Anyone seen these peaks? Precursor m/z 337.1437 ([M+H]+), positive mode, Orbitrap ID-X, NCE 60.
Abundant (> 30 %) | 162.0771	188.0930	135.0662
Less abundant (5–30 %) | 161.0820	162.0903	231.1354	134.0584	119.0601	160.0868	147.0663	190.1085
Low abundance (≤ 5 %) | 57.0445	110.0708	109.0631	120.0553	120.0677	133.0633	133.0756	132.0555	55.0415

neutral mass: 336.1368
formula: C14H20N6O2S
rdbe: 8
smiles: Cc1nnc2ccc(N3CC(CN(C)S(=O)(=O)C4CC4)C3)nn12
